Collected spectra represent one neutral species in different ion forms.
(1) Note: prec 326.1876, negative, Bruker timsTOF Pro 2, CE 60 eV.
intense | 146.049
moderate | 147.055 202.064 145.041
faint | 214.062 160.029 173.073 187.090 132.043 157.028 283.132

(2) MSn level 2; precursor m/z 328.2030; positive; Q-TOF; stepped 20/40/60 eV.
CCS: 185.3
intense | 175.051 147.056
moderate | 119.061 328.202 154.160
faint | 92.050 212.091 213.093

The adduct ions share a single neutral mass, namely 327.1949 from 326.1876 as [M-H]-, 327.1957 from 328.2030 as [M+H]+.
1. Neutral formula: C19H25N3O2
2. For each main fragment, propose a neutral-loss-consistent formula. from the [M-H]- precursor, 202.064 C10H8N3O2-, 146.049 C8H6N2O-, 145.041 C8H5N2O-
3. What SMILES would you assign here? C1CCCC(CN(C(=O)c2ccc3[nH]c(=O)n(C)c3c2)C2CC2)C1
